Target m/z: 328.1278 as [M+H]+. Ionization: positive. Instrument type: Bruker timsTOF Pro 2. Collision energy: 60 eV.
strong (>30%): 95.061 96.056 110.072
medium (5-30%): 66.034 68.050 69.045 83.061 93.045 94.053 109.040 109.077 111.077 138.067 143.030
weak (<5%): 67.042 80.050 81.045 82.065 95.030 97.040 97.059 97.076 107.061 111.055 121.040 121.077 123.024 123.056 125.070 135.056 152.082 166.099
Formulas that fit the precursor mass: C15H16F3N3O2 (+3.2 ppm), C17H17N3O4 (-4.2 ppm), C18H15F2N3O (+6.7 ppm), C18H13N7 (-8.3 ppm); 51 CHNOPSFCl formulas within 10 ppm. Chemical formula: C15H16F3N3O2. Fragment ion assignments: 110.072 C5H8N3+, 96.056 C4H6N3+, 95.061 C5H7N2+. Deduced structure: c1cccc(C(F)(F)F)c1OC(C)C(=O)NCc1cnn(C)c1.
